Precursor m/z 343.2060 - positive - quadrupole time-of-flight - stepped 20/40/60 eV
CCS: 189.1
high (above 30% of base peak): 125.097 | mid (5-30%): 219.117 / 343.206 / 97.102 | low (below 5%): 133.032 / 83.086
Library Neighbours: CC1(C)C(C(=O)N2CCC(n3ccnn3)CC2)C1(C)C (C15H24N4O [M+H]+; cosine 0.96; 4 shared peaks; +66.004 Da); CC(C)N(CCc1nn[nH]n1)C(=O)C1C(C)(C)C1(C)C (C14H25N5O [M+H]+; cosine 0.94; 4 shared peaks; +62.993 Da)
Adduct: [M+H]+
Formula: C17H30N2O3S
Fragments: 125.097 C8H13O+, 97.102 C7H13+
Groups: amide; sulfone; tertiary amine; piperazine
Smiles: CC1(C)C(C(=O)N2CCN(C3CCS(=O)(=O)CC3)CC2)C1(C)C
